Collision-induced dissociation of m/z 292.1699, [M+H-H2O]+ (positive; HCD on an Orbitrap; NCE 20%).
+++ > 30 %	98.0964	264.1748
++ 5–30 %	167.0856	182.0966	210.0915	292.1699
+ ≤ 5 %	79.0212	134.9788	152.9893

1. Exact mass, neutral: 309.1729
2. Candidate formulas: C11H25FN5O2P (+0.6 ppm), C20H23NO2 (+1.0 ppm), C13H23N7S (-1.2 ppm), C15H26F3NS (-2.0 ppm); 11 CHNOPSFCl formulas within 5 ppm
3. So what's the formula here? C20H23NO2
4. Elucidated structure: O=C(NC1CCCCC1)C(O)(c1ccccc1)c1ccccc1
5. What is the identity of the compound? Benzenamine, N-cyclohexyl-alpha-hydroxy-alpha-phenyl-
